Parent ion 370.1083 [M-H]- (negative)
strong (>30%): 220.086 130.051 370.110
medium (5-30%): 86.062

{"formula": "C15H21N3O6S", "precursor_ion": "C15H20N3O6S-", "groups": "aniline nitrogen, sulfonamide, carbamate, benzene ring, morpholine", "smiles": "O=C(Oc1cccc(NS(=O)(=O)N2CCOCC2)c1)N1CCOCC1", "instrument": "Bruker timsTOF Pro 2", "collision_energy": "40 eV", "ccs": "186.6"}
